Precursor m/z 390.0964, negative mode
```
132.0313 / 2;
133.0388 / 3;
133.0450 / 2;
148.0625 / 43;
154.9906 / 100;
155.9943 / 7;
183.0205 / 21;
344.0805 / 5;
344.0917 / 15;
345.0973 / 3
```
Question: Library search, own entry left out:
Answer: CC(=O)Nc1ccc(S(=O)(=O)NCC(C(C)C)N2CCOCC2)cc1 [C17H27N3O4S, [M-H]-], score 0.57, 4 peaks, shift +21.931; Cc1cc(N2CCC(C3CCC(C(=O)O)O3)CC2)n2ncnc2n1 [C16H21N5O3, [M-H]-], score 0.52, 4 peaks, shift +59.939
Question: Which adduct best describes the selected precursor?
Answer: [M+HCOO]-
Question: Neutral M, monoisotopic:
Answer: 345.0993
Question: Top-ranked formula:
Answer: C16H16ClN5O2
Question: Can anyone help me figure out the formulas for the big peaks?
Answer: 344.0917 C16H15ClN5O2-, 154.9906 C7H4ClO2-, 148.0625 C6H6N5-
Question: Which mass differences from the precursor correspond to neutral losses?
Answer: CH2O2 (formic acid from the adduct) to 344.0917
Question: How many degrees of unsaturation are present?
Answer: 11
Question: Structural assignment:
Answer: Cn1cc2c(NCCc3cc(Cl)c4c(c3)OCCO4)ncnc2n1
Question: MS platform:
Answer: Bruker timsTOF Pro 2
Question: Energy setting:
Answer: 40 eV
Question: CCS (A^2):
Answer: 270.6
